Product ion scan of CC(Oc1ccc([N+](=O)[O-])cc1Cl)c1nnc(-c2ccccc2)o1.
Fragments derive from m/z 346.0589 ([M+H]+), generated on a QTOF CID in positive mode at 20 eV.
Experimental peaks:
strong (>30%): 174.0795
medium (5-30%): 173.0715 346.0591 105.0335
weak (<5%): 117.0701
